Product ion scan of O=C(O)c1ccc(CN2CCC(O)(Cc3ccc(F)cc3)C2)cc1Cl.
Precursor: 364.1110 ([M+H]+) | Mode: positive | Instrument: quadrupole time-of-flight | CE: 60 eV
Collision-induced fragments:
| m/z | rel. int. |
|---|---|
| 77.039 | 7 |
| 83.030 | 2 |
| 105.034 | 6 |
| 109.046 | 18 |
| 141.011 | 100 |
| 169.006 | 29 |
| 236.048 | 6 |
